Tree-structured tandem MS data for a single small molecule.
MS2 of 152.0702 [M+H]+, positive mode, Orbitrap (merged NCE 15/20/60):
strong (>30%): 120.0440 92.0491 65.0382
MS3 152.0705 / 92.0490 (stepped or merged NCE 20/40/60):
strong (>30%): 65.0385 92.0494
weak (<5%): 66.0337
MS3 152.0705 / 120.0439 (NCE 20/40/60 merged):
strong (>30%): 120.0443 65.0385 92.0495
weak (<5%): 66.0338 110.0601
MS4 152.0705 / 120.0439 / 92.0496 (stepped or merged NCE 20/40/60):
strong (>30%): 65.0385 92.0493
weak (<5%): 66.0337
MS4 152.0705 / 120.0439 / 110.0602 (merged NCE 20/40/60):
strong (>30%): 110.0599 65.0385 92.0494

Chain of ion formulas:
C8H10NO2+, minus C2H4O2 gives C6H6N+
C8H10NO2+, minus CH4O gives C7H6NO+, minus CO gives C6H6N+
{"formula": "C8H9NO2", "smiles": "COC(=O)c1ccccc1N", "name": "Methyl anthranilate"}
